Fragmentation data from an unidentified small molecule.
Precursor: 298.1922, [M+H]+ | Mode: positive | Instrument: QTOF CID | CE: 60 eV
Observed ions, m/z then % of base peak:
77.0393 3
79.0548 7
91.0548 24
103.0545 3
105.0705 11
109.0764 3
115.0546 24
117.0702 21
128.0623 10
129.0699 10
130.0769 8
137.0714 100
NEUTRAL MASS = 297.1841
PRECURSOR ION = C18H24N3O+
FRAGMENTS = 137.0714 C7H9N2O+, 115.0546 C9H7+, 91.0548 C7H7+
DIAGNOSTIC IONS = 91.0548 = benzyl/tropylium, 77.0393 = phenyl
FORMULA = C18H23N3O
GROUPS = amide; benzene ring; pyrazole
SMILES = CCC1c2ccccc2CCN1C(=O)c1c(C)nn(C)c1C
